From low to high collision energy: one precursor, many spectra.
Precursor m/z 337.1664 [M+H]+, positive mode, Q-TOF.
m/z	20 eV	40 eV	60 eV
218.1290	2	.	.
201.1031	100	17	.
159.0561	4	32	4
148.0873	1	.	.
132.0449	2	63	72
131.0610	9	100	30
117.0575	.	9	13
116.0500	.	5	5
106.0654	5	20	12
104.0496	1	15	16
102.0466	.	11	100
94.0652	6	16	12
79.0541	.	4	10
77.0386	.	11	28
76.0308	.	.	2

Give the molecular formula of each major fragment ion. 201.1031 C12H13N2O+, 159.0561 C9H7N2O+, 132.0449 C8H6NO+, 131.0610 C8H7N2+, 117.0575 C8H7N+, 106.0654 C7H8N+, 104.0496 C7H6N+, 94.0652 C6H8N+. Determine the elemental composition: C19H20N4O2. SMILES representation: c1cccc(C(NC(=O)Nc2ccccc2)c2noc(CCC)n2)c1.
